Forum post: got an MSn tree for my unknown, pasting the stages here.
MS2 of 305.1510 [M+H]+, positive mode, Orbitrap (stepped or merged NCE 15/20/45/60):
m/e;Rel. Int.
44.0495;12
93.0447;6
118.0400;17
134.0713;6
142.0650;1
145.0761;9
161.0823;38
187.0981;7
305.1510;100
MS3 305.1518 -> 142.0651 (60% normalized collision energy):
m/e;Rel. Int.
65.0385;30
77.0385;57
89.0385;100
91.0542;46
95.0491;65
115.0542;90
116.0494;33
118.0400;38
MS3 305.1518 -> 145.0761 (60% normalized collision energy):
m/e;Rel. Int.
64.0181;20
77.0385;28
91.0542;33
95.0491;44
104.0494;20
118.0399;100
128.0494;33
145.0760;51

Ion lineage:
C17H17N6+ -(C7H9N5)-> C10H8N+
C17H17N6+ -(C8H8N4)-> C9H9N2+
FORMULA	C17H16N6
SMILES	N#Cc1ccccc1N1CCN(c2ncnc3[nH]ccc23)CC1
